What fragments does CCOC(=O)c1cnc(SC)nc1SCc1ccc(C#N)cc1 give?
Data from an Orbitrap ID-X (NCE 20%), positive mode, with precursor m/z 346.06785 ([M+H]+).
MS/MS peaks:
346.06763	100	C16H16N3O2S2+
318.03638	15	C14H12N3O2S2+
300.02603	19	C14H10N3OS2+
230.01741	3	C8H10N2O2S2+
185.99121	5	C6H6N2OS2+
163.03860	2
116.04914	8	C8H6N+
